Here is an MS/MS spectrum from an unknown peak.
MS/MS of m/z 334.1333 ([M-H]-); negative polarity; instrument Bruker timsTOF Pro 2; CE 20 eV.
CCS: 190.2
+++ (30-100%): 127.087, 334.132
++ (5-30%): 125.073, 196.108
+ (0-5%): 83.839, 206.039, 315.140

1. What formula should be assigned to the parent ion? C17H21ClN3O2-
2. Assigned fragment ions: 196.108 C9H14N3O2-; 127.087 C6H11N2O-; 125.073 C6H9N2O-
3. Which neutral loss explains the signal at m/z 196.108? C8H7Cl
4. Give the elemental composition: C17H22ClN3O2
5. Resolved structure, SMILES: c1(Cl)ccc(C2CC(NC(=O)N3CCN(CC)C(=O)C3)C2)cc1
